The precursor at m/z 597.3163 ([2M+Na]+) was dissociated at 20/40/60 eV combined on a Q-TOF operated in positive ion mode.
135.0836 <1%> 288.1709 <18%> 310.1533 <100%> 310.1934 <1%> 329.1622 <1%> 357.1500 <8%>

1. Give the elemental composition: C16H21N3O2
2. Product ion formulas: 310.1533 C16H21N3NaO2+
